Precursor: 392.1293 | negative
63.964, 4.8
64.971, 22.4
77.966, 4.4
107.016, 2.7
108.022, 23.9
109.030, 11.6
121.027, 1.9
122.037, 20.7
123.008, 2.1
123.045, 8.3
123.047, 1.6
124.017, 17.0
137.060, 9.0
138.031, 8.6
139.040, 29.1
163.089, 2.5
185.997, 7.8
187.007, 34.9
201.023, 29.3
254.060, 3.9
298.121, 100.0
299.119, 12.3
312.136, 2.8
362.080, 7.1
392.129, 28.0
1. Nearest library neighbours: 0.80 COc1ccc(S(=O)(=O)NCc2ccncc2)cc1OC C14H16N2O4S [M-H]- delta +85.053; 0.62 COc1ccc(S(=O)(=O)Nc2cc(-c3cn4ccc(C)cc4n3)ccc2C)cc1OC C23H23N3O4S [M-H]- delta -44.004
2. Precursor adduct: [M-H]-
3. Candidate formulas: C18H23N3O5S (+1.9 ppm), C11H26ClFN5O5P (+5.5 ppm), C14H16F5N7O (+7.4 ppm), C11H28N3O8PS (+7.9 ppm), C15H19N7O6 (-7.9 ppm); 128 CHNOPSFCl formulas within 10 ppm
4. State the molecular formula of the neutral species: C18H23N3O5S
5. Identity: 3,4-dimethoxy-N-{[6-(morpholin-4-yl)pyridin-3-yl]methyl}benzene-1-sulfonamide
6. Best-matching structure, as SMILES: COc1ccc(S(=O)(=O)NCc2ccc(N3CCOCC3)nc2)cc1OC
7. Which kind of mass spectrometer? Bruker timsTOF Pro 2
8. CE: 40 eV
9. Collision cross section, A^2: 197.2
